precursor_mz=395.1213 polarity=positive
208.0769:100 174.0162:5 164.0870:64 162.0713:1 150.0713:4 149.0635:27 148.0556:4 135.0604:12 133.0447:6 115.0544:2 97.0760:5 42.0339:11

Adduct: [M+H]+
Candidate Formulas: C19H17F3N2O4 (0.0 ppm), C14H23FN4O4S2 (-1.1 ppm), C22H16F2N2O3 (+2.9 ppm), C27H19ClO (+4.0 ppm), C14H20F2N4O5S (+4.5 ppm); 96 CHNOPSFCl formulas within 5 ppm
Formula: C19H17F3N2O4
Fragments: 208.0769 C11H11FNO2+; 164.0870 C10H11FN+; 150.0713 C9H9FN+; 149.0635 C9H8FN+; 148.0556 C9H7FN+; 135.0604 C9H8F+; 133.0447 C9H6F+; 42.0339 C2H4N+
Groups: amide; methoxy; carbamate; benzene ring; aryl fluoride
Smiles: COC(=O)N1CCc2ccc(F)cc2C1C(=O)Nc1cccc(OC(F)F)c1
Instrument: Orbitrap ID-X
Collision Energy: 60% (normalized)
